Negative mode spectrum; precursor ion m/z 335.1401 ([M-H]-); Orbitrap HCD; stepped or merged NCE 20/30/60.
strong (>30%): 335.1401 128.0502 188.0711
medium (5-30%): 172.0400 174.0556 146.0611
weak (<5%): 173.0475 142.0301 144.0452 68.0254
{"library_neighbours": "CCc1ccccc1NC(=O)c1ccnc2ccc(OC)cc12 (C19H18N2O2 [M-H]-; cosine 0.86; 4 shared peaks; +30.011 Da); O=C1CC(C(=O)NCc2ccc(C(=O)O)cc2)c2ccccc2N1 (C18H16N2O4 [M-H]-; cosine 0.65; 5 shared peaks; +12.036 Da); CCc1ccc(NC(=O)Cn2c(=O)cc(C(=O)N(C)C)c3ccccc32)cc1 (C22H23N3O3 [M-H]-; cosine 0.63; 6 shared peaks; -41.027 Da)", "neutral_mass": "336.1474", "formula": "C20H20N2O3", "smiles": "COC(=O)c1cn(CC(=O)Nc2cccc(C)c2C)c2ccccc12"}
